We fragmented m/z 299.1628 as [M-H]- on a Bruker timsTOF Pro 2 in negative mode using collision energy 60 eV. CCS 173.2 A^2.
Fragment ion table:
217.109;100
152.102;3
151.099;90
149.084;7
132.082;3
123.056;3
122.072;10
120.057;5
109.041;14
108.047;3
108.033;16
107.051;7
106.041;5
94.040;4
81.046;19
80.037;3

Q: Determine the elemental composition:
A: C15H20N6O
Q: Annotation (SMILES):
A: Cc1[nH]ncc1C(=O)N1CCC(c2nncn2C2CC2)CC1
Q: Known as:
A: 4-(4-cyclopropyl-4H-1,2,4-triazol-3-yl)-1-(5-methyl-1H-pyrazole-4-carbonyl)piperidine
